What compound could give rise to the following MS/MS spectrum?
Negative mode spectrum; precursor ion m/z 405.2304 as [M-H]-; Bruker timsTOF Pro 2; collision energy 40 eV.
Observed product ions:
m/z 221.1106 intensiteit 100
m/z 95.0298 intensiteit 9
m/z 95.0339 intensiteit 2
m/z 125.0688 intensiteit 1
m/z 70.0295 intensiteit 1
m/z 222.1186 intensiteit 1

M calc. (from [M-H]-): 405.2304 + 1.0073 = 406.2377 Da
Of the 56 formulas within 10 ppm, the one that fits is C21H31FN4O3 (-0.8 ppm, RDBE 8).
So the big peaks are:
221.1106 C12H14FN2O-, loss of C9H16N2O2
95.0298 C6H4F-, loss of C15H26N4O3
So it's CC(C)(CNC(=O)N1CCC(NC(=O)c2ccc(F)cc2)CC1)N1CCOCC1, which fits C21H31FN4O3.
